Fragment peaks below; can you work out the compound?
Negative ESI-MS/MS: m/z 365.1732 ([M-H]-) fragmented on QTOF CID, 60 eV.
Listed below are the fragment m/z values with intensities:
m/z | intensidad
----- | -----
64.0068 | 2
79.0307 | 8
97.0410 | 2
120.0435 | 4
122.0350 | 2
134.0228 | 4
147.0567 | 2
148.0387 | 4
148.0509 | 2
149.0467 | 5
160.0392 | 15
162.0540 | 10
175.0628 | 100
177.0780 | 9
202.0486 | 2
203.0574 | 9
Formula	C19H22N6O2
Smiles	CN1Cc2ccccc2C(NC(=O)CCc2nc3c(cnn3C)c(=O)[nH]2)C1
